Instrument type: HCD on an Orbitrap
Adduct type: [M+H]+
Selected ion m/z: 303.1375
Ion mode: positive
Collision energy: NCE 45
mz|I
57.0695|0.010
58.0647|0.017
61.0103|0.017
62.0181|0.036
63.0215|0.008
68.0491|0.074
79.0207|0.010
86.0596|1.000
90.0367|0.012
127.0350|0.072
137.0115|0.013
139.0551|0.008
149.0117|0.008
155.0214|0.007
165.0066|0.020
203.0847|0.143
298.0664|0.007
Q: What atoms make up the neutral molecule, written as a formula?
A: C13H22N2O4S
Q: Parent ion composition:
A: C13H23N2O4S+
Q: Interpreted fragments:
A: 203.0847 C8H15N2O2S+; 86.0596 C4H8NO+; 68.0491 C4H6N+; 62.0181 C2H6S+
Q: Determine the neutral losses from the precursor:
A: C5H8O2 (a Boc group, as isobutene + CO2) to 203.0847
Q: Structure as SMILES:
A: CC(C)(C)OC(=O)N1CC(O)CC1C(=O)N1CCSC1
